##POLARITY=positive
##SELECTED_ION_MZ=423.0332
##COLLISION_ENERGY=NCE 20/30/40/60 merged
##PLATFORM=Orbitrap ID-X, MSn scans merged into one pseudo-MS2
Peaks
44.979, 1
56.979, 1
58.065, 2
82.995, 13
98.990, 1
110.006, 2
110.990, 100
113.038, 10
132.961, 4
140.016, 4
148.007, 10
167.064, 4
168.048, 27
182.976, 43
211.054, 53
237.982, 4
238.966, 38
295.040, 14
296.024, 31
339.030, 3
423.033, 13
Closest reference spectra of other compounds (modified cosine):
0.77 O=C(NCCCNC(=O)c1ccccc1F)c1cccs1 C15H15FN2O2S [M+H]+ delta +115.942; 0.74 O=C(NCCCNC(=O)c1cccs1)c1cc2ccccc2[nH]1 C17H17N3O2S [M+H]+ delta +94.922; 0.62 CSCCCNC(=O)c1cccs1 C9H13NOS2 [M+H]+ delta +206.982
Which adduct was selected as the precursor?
[M+H]+
Q: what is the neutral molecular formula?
C19H16Cl2N2O3S
Structure, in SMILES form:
o1c(C(=O)NCCCNC(=O)c2cccs2)ccc1-c1ccc(Cl)c(Cl)c1
